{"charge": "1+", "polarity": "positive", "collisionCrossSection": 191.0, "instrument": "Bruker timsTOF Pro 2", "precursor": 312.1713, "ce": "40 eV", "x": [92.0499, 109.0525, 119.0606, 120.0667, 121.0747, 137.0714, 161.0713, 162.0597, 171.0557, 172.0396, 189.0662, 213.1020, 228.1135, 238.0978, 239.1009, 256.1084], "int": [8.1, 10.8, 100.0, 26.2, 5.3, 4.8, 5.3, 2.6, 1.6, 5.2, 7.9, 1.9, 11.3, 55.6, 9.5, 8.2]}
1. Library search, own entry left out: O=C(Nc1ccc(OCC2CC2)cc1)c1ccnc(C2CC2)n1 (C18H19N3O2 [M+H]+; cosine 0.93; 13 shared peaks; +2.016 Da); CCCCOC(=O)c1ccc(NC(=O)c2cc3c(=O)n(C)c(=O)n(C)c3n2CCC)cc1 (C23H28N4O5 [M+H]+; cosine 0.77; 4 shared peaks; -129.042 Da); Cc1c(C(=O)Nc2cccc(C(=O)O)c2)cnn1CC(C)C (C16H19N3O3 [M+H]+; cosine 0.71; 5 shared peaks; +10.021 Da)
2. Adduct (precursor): [M+H]+
3. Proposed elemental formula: C18H21N3O2
4. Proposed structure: CCC(C)Oc1ccc(NC(=O)c2ccnc(C3CC3)n2)cc1
5. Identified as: N-[4-(butan-2-yloxy)phenyl]-2-cyclopropylpyrimidine-4-carboxamide
